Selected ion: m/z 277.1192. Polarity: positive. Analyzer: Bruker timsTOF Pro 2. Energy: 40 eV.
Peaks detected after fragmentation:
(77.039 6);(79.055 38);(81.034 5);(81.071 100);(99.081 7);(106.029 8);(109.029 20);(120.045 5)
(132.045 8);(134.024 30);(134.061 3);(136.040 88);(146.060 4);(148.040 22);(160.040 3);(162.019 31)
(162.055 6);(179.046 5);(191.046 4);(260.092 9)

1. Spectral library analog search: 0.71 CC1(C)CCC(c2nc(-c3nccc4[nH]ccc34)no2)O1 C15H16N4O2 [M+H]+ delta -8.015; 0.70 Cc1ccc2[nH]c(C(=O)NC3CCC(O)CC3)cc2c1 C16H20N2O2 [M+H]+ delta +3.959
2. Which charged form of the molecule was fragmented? [M+H]+
3. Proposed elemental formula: C14H16N2O4
4. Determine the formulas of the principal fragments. 136.040 C7H6NO2+; 81.071 C6H9+; 79.055 C6H7+
5. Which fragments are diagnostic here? 77.039 = phenyl
6. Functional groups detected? amide, benzene ring
7. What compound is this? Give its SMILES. NC(=O)c1nc2cc(OCC3CCCOC3)ccc2o1
8. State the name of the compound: 5-[(oxan-3-yl)methoxy]-1,3-benzoxazole-2-carboxamide
